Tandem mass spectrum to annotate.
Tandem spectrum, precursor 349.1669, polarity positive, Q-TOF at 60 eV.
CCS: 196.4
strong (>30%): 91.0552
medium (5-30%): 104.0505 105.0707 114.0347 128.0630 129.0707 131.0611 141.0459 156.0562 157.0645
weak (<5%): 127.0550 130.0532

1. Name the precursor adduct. [M+H]+
2. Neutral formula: C20H20N4O2
3. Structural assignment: NC(=O)c1ccn(-c2ccc(NC(=O)CCCc3ccccc3)cc2)n1
